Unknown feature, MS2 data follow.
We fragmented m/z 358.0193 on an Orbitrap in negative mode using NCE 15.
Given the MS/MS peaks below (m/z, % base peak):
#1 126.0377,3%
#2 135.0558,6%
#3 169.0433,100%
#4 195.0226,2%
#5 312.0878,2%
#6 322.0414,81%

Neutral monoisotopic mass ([M+Cl]-): 358.0193 - 34.9694 = 323.0499 Da
Taking C14H14ClN3O2S from the 41 candidates at 5 ppm (+1.2 ppm error, RDBE 9).
So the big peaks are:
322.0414 C14H13ClN3O2S-, loss of hydrogen chloride (ClH)
135.0558 C7H7N2O-, loss of C7H7Cl2NOS
Bond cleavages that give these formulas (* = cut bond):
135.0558 *NC(=O)Nc1ccc(*)cc1
These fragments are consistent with 2-{[(4-chloroanilino)carbonyl]amino}-4,5-dimethylthiophene-3-carboxamide, C14H14ClN3O2S (Cc1sc(NC(=O)Nc2ccc(Cl)cc2)c(C(N)=O)c1C).
